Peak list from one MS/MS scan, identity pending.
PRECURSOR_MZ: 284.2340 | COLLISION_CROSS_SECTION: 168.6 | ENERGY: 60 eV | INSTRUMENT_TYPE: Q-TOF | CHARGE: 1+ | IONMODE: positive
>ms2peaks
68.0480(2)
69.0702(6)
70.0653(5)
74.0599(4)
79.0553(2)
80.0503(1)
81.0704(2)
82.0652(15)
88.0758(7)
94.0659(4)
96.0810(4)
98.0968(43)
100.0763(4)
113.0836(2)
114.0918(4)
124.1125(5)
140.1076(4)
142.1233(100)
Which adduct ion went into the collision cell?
[M+H]+
Empirical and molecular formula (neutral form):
C15H29N3O2
Translate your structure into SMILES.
C1CN(CCO)CCC1CN(C)CC(=O)NCC1CC1
